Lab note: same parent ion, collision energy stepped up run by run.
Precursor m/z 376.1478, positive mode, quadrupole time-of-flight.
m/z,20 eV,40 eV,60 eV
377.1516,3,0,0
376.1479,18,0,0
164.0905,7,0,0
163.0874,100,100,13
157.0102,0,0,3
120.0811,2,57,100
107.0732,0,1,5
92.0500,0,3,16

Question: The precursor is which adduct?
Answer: [M+H]+
Question: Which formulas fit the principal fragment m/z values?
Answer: 120.0811 C8H10N+, 92.0500 C6H6N+
Question: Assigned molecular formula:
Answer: C19H19F2N3O3
Question: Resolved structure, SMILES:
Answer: O1c2c(F)ccc(F)c2OC2CN(C(=O)NCCc3ncccc3C)CC12
